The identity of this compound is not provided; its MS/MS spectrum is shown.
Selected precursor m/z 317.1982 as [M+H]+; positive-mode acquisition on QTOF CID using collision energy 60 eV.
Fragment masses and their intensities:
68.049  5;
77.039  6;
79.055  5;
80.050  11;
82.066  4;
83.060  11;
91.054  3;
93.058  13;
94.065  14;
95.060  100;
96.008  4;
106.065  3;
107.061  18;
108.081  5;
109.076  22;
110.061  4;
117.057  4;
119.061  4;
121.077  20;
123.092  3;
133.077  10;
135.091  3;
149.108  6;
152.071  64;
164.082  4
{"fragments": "152.071 C8H10NO2+; 109.076 C6H9N2+; 95.060 C5H7N2+", "formula": "C17H24N4O2", "groups": "amide; piperidine; pyrazole", "smiles": "N1(C(=O)c2cc(C(C)(C)C)on2)CCC(c2c[nH]nc2C)CC1"}
